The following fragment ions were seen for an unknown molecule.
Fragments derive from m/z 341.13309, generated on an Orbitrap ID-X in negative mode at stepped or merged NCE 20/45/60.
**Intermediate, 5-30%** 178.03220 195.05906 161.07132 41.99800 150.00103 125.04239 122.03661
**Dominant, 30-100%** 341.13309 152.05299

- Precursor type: [M-H]-
- what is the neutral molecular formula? C19H22N2O2S
- Proposed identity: 2-[(2-phenylbutanoyl)amino]-4,5,6,7-tetrahydro-1-benzothiophene-3-carboxamide
- Structure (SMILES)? CCC(C(=O)Nc1sc2c(c1C(N)=O)CCCC2)c1ccccc1
